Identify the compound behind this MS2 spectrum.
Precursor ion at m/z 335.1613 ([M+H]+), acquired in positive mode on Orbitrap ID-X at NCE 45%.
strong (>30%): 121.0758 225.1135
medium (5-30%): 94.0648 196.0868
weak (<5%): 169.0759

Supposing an [M+H]+ ion, M works out to 335.1613 - 1.0073 = 334.1540 Da.
My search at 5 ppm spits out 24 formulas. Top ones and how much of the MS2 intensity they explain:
C18H18N6O -0.6 ppm, 100%
C10H22N8O3S +1.4 ppm, 100%
C10H20ClFN10 -1.4 ppm, 100%
C15H19FN6O2 -4.0 ppm, 100%
Fragment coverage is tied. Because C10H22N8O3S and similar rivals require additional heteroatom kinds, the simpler C18H18N6O is chosen (-0.6 ppm; RDBE 13).
Fragment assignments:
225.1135 C13H13N4+, loss of C5H6N2O
196.0868 C12H10N3+, loss of C6H9N3O
121.0758 C7H9N2+, loss of C11H10N4O
Substructure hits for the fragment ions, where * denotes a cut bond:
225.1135 *CNc1nc(-c2cccnc2)nc2c1CCC2
196.0868 *c1nc(-c2cccnc2)nc2c1CCC2
121.0758 *c1nc(*)c2c(n1)CCC2
The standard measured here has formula C18H18N6O and structure c1cncc(-c2nc3c(c(NCc4nc(C5CC5)no4)n2)CCC3)c1.
